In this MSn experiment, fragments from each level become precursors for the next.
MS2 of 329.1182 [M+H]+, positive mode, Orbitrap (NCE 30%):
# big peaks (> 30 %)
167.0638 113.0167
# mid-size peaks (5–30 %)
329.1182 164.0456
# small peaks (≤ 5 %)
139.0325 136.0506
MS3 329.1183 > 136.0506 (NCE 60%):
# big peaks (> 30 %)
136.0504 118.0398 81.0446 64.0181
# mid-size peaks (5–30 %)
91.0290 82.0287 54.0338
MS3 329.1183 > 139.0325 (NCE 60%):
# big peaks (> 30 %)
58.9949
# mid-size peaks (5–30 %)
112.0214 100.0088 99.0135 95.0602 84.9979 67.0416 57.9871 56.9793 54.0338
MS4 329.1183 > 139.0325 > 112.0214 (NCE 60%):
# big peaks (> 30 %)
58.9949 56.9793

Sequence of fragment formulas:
C15H17N6OS+ -(C9H10N4O)-> C6H7N2S+ -(CHN)-> C5H6NS+
Determine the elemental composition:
C15H16N6OS
Annotated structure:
O=C(NC1CCN(c2nccs2)CC1)c1ccc2[nH]cnc2n1
